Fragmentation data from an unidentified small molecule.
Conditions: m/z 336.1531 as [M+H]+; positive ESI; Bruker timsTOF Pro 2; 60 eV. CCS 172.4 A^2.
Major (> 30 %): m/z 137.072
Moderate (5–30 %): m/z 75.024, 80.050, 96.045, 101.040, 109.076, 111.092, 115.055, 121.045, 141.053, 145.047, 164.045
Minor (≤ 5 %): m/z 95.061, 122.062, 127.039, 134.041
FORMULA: C17H19F2N3O2
SMILES: Cc1nn(C)c(C)c1C(=O)N1CC(O)CC1c1cc(F)ccc1F
